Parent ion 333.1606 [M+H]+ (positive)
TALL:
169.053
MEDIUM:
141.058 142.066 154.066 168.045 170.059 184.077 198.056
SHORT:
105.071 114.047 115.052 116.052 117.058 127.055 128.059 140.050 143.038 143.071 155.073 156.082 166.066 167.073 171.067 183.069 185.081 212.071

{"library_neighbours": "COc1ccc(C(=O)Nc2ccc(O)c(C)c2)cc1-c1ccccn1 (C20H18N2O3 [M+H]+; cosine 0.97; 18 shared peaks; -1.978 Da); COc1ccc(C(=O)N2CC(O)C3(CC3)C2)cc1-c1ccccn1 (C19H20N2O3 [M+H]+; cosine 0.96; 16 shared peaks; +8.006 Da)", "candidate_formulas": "C21H20N2O2 (+2.5 ppm), C16H21ClN6 (+5.1 ppm), C11H26F2N4OS2 (+5.2 ppm), C13H27ClF2N2OS (+9.8 ppm); 53 CHNOPSFCl formulas within 10 ppm", "formula": "C21H20N2O2", "rdbe": "13", "groups": "amide; methoxy; benzene ring; pyridine", "smiles": "COc1ccc(C(=O)Nc2cc(C)cc(C)c2)cc1-c1ccccn1", "instrument": "Bruker timsTOF Pro 2", "collision_energy": "60 eV", "ccs": "191.3"}
